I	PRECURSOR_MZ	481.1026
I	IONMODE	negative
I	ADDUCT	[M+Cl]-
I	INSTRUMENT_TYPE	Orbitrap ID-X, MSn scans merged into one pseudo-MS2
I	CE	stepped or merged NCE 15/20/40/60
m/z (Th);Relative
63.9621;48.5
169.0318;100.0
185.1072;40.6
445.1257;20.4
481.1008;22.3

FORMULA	C22H26N2O4S2
FRAGMENTS	445.1257 C22H25N2O4S2-, 63.9621 O2S-
NEUTRAL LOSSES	ClH (hydrogen chloride) to 445.1257
SMILES	CCc1ccc(S(=O)(=O)C2CS(=O)(=O)CC2NCCc2c[nH]c3ccccc23)cc1
